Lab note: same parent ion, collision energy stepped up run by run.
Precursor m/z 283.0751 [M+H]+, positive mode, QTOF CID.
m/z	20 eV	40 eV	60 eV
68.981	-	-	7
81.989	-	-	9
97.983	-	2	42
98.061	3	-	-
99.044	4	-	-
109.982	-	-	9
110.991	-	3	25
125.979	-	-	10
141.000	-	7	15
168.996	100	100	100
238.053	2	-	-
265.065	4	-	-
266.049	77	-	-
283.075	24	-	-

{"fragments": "266.049 C12H12NO4S+; 168.996 C7H5O3S+; 141.000 C6H5O2S+; 110.991 C5H3OS+; 97.983 C4H2OS+", "formula": "C12H14N2O4S", "smiles": "COC(=O)c1ccc(C(=O)NC2CCC(=O)NC2)s1"}
